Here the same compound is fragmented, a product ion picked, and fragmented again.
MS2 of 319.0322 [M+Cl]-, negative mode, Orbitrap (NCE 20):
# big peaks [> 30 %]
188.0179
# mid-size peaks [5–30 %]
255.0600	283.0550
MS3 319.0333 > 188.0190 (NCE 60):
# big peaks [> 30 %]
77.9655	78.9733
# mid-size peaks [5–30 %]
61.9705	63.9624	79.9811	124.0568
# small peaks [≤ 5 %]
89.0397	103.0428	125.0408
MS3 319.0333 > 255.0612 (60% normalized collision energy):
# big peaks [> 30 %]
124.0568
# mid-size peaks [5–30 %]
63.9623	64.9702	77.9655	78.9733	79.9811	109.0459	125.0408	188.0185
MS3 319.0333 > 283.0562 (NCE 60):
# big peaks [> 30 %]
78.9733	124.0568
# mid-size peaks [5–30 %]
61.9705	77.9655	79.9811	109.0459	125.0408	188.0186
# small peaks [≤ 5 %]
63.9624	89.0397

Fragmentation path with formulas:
C12H13ClFN2O3S- -(C5H6ClNO)-> C7H7FNO2S-
C12H13ClFN2O3S- -(CHClO)-> C11H12FN2O2S-
C12H13ClFN2O3S- -(ClH)-> C12H12FN2O3S-
formula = C12H13FN2O3S
smiles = Cc1c(F)cccc1S(=O)(=O)NCCc1cnoc1
